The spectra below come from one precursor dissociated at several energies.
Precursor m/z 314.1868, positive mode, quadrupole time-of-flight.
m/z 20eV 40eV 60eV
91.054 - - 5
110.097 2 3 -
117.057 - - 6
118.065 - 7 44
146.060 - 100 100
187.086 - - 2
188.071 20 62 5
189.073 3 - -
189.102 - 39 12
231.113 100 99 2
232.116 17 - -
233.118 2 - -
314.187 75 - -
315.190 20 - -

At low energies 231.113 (C13H15N2O2+) dominates the spectrum; 146.060 (C9H8NO+) does so at high energies.
ADDUCT: [M+H]+
FRAGMENTS: 231.113 C13H15N2O2+; 189.102 C11H13N2O+; 188.071 C11H10NO2+; 146.060 C9H8NO+; 118.065 C8H8N+
FORMULA: C18H23N3O2
SMILES: CC(=O)N1CCc2cc(C(=O)NCCN3CC=CCC3)ccc21
